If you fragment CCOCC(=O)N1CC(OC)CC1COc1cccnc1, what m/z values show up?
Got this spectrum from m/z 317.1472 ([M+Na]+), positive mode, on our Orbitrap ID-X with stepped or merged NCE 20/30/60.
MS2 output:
Tall (30-100%): 317.1486 [C15H22N2NaO4+], 177.0269
Medium (5-30%): 124.0754 [C7H10NO+], 83.0488 [C5H7O+], 149.0119, 82.0647 [C5H8N+], 114.0163, 238.1428
